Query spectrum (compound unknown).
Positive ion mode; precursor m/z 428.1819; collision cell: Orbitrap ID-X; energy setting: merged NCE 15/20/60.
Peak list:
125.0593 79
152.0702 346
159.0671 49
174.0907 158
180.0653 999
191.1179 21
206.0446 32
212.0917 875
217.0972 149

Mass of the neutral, [M+H]+ basis: 428.1819 - 1.0073 = 427.1746 Da
Candidates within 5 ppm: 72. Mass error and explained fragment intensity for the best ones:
C22H25N3O6 +0.7 ppm, 100%
C15H25N9O4S -0.9 ppm, 100%
C20H27F2N3O3S +1.2 ppm, 100%
C19H26FN3O7 -2.0 ppm, 100%
C17H26ClN7O4 +2.7 ppm, 100%
Parsimony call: C22H25N3O6 (+0.7 ppm, RDBE 12) beats C15H25N9O4S, which covers the fragments equally but needs more heteroatom kinds.
My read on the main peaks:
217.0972 C12H13N2O2+, loss of C10H13NO4
212.0917 C10H14NO4+, loss of C12H12N2O2
206.0446 C10H8NO4+, loss of C12H18N2O2
180.0653 C9H10NO3+, loss of C13H16N2O3
174.0907 C11H12NO+, loss of C11H14N2O5
159.0671 C10H9NO+, loss of C12H17N2O5
152.0702 C8H10NO2+, loss of C14H16N2O4
Substructure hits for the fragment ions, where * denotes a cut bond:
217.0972 *C(=O)NCCc1c[nH]c2ccc(OC)cc12
212.0917 *Nc1cc(OC)c(OC)cc1C(=O)OC
174.0907 *CCc1c[nH]c2ccc(OC)cc12
159.0671 *Cc1c[nH]c2ccc(OC)cc12
Solution: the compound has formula C22H25N3O6 and SMILES COC(=O)c1cc(OC)c(OC)cc1NC(=O)NCCc1c[nH]c2ccc(OC)cc12.
Compound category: Benzenoids > Benzene and substituted derivatives > Benzoic acids and derivatives
